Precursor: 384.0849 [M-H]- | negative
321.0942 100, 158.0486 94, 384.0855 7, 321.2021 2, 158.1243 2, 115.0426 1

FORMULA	C19H19N3O2S2
FRAGMENTS	321.0942 C18H15N3OS-
GROUPS	amide, benzene ring
SMILES	Cc1ccc(-c2nnc(NC(=O)c3cccc(CS(C)=O)c3)s2)c(C)c1
INSTRUMENT	Bruker timsTOF Pro 2
COLLISION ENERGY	stepped 20/40/60 eV
CCS	204.6
